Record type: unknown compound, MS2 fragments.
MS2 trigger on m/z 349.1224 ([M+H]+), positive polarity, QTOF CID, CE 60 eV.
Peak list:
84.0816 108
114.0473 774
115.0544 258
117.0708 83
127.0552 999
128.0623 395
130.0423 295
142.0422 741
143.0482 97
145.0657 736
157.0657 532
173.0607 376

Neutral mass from [M+H]+: 349.1224 - 1.0073 = 348.1151 Da.
Against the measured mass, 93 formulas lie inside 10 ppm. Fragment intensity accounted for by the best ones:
C15H14F2N6O2 +1.4 ppm, 100%
C18H16N6S -1.7 ppm, 100%
C17H20N2O4S +2.1 ppm, 100%
C20H17ClN4 +2.7 ppm, 100%
Product-ion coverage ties C17H20N2O4S with C18H16N6S; formula assigned as C17H20N2O4S (+2.1 ppm, RDBE 9).
Which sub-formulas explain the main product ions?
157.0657 C11H9O+, loss of C6H12N2O3S
145.0657 C10H9O+, loss of C7H12N2O3S
142.0422 C10H6O+, loss of C7H15N2O3S
127.0552 C10H7+, loss of C7H14N2O4S
117.0708 C9H9+, loss of C8H12N2O4S
114.0473 C9H6+, loss of C8H15N2O4S
84.0816 C5H10N+, loss of C12H11NO4S
Candidate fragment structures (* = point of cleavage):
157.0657 *c1ccc(OC)c2ccccc12
145.0657 *Oc1ccc(*)c2ccccc12
142.0422 *Oc1ccc(*)c2ccccc12
127.0552 *c1ccc(*)c2ccccc12
Confirmed: COc1ccc(S(=O)(=O)NC2CCCCNC2=O)c2ccccc12 (C17H20N2O4S).
Why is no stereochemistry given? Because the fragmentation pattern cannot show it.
